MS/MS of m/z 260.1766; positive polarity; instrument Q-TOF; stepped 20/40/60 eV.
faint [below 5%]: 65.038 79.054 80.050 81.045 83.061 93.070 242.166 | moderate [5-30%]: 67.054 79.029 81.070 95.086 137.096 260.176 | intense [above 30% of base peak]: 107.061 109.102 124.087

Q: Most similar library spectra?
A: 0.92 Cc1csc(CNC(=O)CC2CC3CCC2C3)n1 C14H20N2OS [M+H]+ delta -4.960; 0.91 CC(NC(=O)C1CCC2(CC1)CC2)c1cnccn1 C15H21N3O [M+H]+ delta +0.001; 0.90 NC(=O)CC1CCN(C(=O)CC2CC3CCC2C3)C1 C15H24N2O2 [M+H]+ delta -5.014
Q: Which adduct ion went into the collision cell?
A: [M+H]+
Q: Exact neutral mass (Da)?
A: 259.1685
Q: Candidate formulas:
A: C12H22FN3O2 (-1.1 ppm), C15H21N3O (+3.3 ppm), C10H21F4N3 (+8.3 ppm); 7 CHNOPSFCl formulas within 10 ppm
Q: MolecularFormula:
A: C15H21N3O
Q: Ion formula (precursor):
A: C15H22N3O+
Q: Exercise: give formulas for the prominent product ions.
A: 124.087 C6H10N3+, 109.102 C8H13+, 107.061 C6H7N2+, 95.086 C7H11+, 67.054 C5H7+
Q: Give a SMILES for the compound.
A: CC(NC(=O)CC1CC2CCC1C2)c1cnccn1
Q: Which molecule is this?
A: 2-{bicyclo[2.2.1]heptan-2-yl}-N-[(1R)-1-(pyrazin-2-yl)ethyl]acetamide
